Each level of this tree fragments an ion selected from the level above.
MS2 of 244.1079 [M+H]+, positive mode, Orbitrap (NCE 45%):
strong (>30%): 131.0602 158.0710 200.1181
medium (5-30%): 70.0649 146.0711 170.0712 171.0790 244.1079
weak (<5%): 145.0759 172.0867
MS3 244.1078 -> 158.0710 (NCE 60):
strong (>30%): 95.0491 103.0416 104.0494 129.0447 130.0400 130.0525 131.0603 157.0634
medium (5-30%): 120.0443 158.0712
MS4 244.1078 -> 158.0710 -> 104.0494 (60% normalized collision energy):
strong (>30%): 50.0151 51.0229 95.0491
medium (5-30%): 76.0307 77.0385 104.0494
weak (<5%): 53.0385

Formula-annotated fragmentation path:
C13H14N3O2+ -(C4H6O2)-> C9H8N3+ -(C2H2N2)-> C7H6N+
Formula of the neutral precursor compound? C13H13N3O2. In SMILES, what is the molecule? O=C(O)C1CCCN1c1ncnc2ccccc12.
